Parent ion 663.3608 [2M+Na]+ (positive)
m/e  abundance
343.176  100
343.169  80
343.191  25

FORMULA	C16H24N4O3
PRECURSOR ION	C32H48N8NaO6+
INSTRUMENT	Bruker timsTOF Pro 2
COLLISION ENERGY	60 eV
CCS	273.6
